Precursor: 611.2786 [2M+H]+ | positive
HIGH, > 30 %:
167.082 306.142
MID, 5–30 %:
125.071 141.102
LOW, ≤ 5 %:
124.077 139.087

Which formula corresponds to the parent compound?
C13H18F3N3O2
What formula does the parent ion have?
C26H37F6N6O4+
Rings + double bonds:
5
Annotated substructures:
lactam; urea; piperazine; trifluoromethyl
Proposed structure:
O=C(NC(C1CC1)C(F)(F)F)N1CCN2C(=O)CCC2C1
MS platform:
Bruker timsTOF Pro 2
Which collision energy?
stepped 20/40/60 eV
CCS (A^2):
250.1
